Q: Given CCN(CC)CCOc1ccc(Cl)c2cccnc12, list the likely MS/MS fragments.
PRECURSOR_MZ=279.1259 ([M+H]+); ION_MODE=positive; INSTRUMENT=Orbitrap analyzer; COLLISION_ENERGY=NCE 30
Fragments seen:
S (> 30 %):
100.112 [C6H14N+]
M (5–30 %):
206.037 [C11H9ClNO+]
W (≤ 5 %):
72.081 [C4H10N+]
